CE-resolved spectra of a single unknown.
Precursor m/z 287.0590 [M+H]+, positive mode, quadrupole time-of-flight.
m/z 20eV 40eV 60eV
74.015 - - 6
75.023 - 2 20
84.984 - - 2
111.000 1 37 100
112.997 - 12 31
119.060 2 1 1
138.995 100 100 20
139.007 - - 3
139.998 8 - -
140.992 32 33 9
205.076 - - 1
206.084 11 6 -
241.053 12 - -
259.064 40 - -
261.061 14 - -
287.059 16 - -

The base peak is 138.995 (C7H4ClO+) when the collision energy is low and 111.000 (C6H4Cl+) when it is high.
So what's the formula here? C15H11ClN2O2
Resolved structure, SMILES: O=C1CN(C(=O)c2ccc(Cl)cc2)c2ccccc2N1
